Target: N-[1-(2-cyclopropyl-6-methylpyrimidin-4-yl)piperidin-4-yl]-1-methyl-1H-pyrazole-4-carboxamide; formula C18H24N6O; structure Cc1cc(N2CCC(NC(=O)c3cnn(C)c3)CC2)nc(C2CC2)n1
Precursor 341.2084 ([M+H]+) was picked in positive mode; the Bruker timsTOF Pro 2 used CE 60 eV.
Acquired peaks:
abundant, >30%: [109.0403 [C5H5N2O+]	162.1031 [C9H12N3+]]
less abundant, 5-30%: [133.0765 [C8H9N2+]	148.0877 [C8H10N3+]]
low abundance, <5%: [216.1500 [C13H18N3+]	176.1190 [C10H14N3+]	188.1187 [C11H14N3+]	150.1030 [C8H12N3+]	92.0501 [C6H6N+]	82.0296 [C4H4NO+]]
